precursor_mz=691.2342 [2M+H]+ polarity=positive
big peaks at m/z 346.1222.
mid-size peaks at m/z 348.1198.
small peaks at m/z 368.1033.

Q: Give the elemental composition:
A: C17H19N3O3S
Q: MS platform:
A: Bruker timsTOF Pro 2
Q: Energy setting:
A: 20 eV
Q: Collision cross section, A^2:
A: 248.3
